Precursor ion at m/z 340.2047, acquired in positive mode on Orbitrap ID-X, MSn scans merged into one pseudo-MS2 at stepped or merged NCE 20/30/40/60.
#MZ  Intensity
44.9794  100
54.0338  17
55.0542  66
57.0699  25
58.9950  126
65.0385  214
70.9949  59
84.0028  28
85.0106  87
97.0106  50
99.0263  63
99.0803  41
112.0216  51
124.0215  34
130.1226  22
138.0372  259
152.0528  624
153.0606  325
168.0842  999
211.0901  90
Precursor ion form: [M+H]+. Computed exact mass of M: 339.1980. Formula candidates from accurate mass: C12H30ClN7S (+0.7 ppm), C17H29N3O2S (-1.8 ppm), C17H26F5N (-3.3 ppm); 13 CHNOPSFCl formulas within 5 ppm. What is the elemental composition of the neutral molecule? C17H29N3O2S. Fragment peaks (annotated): 211.0901 C10H15N2OS+, 168.0842 C9H14NS+, 153.0606 C8H11NS+, 152.0528 C8H10NS+, 138.0372 C7H8NS+, 112.0216 C5H6NS+, 65.0385 C5H5+, 55.0542 C4H7+. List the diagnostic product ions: 57.0699 = butyl cation. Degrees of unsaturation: 5. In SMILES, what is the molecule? CC(NC(=O)N(C)CC1CCOCC1)c1nc(C(C)(C)C)cs1.
